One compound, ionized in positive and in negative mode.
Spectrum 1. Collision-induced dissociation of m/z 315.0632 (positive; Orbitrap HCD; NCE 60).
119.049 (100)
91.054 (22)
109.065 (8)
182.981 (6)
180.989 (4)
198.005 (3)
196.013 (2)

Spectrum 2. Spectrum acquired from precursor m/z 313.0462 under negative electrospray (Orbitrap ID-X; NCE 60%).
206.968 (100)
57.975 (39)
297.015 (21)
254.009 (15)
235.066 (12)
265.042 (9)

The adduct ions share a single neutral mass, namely 314.0559 from 315.0632 as [M+H]+, 314.0535 from 313.0462 as [M-H]-.
{"formula": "C16H14N2OS2", "fragments": "from the [M+H]+ precursor, 180.989 C7H5N2S2+, 119.049 C8H7O+, 91.054 C7H7+", "smiles": "CSc1nc2ccc(NC(=O)c3ccccc3C)cc2s1"}
